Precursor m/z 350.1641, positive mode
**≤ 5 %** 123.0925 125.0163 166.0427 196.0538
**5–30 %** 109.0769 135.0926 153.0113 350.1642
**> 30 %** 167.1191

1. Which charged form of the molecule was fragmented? [M+H]+
2. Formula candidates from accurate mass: C18H24ClN3O2 (+3.2 ppm), C21H20FN3O (-6.3 ppm), C12H23N5O7 (-8.4 ppm), C9H23F3N7O2P (-9.9 ppm); 52 CHNOPSFCl formulas within 10 ppm
3. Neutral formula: C18H24ClN3O2
4. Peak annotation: 196.0538 C10H11ClNO+, 167.1191 C9H15N2O+, 153.0113 C8H6ClO+, 125.0163 C7H6Cl+, 109.0769 C6H9N2+
5. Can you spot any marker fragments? 125.0163 = chlorobenzyl
6. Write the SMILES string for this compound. C(Cn1nc(C)c(CN(C)C(=O)c2ccc(C)cc2Cl)c1C)OC
7. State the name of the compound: 2-chloro-N-{[1-(2-methoxyethyl)-3,5-dimethyl-1H-pyrazol-4-yl]methyl}-N,4-dimethylbenzamide
8. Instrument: Bruker timsTOF Pro 2
9. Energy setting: stepped 20/40/60 eV
10. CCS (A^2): 182.6
